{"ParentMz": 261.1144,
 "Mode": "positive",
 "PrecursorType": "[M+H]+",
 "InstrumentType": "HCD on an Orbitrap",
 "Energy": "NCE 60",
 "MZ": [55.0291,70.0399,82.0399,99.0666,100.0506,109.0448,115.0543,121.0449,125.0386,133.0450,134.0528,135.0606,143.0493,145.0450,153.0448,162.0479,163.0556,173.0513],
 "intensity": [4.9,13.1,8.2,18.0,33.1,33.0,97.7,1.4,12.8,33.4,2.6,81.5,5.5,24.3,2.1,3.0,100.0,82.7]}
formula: C13H13FN4O
smiles: O=C(NCc1ncn[nH]1)C1CC1c1ccc(F)cc1
